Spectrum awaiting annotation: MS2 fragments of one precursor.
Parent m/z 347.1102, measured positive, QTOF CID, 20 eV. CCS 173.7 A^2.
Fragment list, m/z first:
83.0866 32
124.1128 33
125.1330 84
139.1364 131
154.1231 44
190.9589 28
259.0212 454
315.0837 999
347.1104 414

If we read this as [M+H]+, the neutral should be 347.1102 - 1.0073 = 346.1029 Da.
Considering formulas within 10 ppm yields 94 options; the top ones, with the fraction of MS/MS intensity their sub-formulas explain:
C14H20ClFN4OS -0.3 ppm, 100%
C14H22N2O4S2 +2.4 ppm, 100%
C11H18ClF3N4O3 +2.8 ppm, 100%
C16H21Cl2FN2O +4.1 ppm, 100%
Candidate C14H22N2O4S2 preferred (+2.4 ppm, RDBE 5); candidates such as C11H18ClF3N4O3 achieve the same coverage only with more heteroatom kinds.
Product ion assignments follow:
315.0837 C13H19N2O3S2+, loss of methanol (CH4O)
259.0212 C9H11N2O3S2+, loss of C5H12O
139.1364 C9H17N+, loss of C5H6NO4S2
125.1330 C9H17+, loss of C5H6N2O4S2
124.1128 C8H14N+, loss of C6H9NO4S2
83.0866 C6H11+, loss of C8H12N2O4S2
Structure: C1(C(C)(C)C)CCCN(S(=O)(=O)c2scnc2C(=O)OC)C1 (C14H22N2O4S2).
Why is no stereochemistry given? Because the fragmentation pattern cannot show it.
